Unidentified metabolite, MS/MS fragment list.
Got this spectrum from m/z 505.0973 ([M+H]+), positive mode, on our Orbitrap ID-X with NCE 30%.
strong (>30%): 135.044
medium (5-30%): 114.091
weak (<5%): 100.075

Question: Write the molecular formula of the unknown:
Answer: C23H25IN2O3
Question: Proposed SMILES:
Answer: COc1ccc(C(=O)c2c(C)n(CCN3CCOCC3)c3cc(I)ccc23)cc1
